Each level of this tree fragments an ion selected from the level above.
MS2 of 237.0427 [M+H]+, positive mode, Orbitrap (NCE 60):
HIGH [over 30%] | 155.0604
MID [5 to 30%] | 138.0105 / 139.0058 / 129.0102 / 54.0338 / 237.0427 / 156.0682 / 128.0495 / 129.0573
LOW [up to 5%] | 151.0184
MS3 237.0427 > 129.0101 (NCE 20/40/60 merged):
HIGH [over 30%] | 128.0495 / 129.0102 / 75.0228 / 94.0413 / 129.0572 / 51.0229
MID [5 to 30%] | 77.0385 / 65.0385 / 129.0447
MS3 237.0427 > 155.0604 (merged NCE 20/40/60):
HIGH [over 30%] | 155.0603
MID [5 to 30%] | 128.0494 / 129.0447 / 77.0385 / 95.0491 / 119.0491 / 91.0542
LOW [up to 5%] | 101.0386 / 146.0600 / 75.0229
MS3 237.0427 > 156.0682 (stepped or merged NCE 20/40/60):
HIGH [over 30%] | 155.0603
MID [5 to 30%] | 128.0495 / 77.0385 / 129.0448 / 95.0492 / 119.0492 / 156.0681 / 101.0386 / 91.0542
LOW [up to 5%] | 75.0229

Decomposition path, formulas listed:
C11H10ClN2O2+ -(CH3ClO2)-> C10H7N2+
C11H10ClN2O2+ -(CH2ClO2)-> C10H8N2+
formula: C11H9ClN2O2
smiles: Cc1cn(-c2ccccc2Cl)nc1C(=O)O
